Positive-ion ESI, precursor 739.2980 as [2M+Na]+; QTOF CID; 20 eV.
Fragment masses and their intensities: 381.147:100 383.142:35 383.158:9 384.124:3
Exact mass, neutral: 358.1560
What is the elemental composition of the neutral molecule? C19H23ClN4O
Calc. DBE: 10
